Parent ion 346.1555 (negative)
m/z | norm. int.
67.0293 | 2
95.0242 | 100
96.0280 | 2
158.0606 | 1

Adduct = [M-H]-
Neutral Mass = 347.1634
Candidate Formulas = C21H21N3O2 (-1.7 ppm), C14H18FN9O (+2.7 ppm), C12H28F2N3O2PS (+5.7 ppm); 48 CHNOPSFCl formulas within 10 ppm
Formula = C21H21N3O2
Fragments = 95.0242 C4H3N2O-
Smiles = Cc1cccc(C(C)C)c1NC(=O)c1cccc(Oc2cnccn2)c1
Instrument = Bruker timsTOF Pro 2
Collision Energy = 60 eV
Ccs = 203.3
